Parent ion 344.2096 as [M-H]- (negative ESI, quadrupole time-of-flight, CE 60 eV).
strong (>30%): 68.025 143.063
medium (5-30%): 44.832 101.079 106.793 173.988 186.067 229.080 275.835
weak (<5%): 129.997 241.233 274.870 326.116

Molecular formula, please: C18H27N5O2. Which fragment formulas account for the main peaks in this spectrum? 186.067 C10H8N3O-; 143.063 C9H7N2-; 68.025 C2H2N3-. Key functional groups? alcohol, urea, benzene ring. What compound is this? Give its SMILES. CC(NC(=O)N(CC(C)(C)O)C(C)C)c1cccc(-n2cncn2)c1.
